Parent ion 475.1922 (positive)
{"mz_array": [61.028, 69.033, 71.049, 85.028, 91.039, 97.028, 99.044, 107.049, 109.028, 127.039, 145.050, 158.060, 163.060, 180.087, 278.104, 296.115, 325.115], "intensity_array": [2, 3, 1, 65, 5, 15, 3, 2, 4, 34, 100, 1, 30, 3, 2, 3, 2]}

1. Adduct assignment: [M+NH4]+
2. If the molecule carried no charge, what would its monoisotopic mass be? 457.1584
3. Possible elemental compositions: C20H27NO11 (-0.1 ppm), C22H30ClFNO4P (-0.3 ppm), C25H23N5O2S (+2.5 ppm); 112 CHNOPSFCl formulas within 5 ppm
4. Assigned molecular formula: C20H27NO11
5. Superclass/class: Carbohydrates and carbohydrate conjugates
6. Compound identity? amygdalin
7. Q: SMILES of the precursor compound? N#CC(OC1OC(COC2OC(CO)C(O)C(O)C2O)C(O)C(O)C1O)c1ccccc1
8. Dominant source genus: Prunus
9. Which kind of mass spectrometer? Orbitrap ID-X
10. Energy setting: NCE 20
